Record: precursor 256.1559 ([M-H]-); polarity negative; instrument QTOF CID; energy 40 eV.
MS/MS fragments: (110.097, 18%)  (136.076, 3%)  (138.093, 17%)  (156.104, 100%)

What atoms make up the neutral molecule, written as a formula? C13H23NO4
Candidate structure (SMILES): COC(C)CC(=O)N1CCCCC1CCC(=O)O
State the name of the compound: 3-[1-(3-methoxybutanoyl)piperidin-2-yl]propanoic acid
